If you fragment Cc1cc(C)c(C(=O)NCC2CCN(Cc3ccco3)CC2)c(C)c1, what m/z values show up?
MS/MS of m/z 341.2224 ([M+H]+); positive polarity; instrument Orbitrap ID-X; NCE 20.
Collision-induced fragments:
M/Z | 81.033 | 147.080 | 178.123 | 259.180 | 341.222
intensity | 331 | 866 | 53 | 24 | 1000
